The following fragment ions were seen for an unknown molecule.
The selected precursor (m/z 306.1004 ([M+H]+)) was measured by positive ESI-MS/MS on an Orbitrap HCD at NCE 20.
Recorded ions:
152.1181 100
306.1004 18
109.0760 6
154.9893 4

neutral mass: 305.0931
formula: C15H16ClN3O2
smiles: c12c(cnn1C)CN(C(=O)c1ccc(Cl)cc1O)CCC2
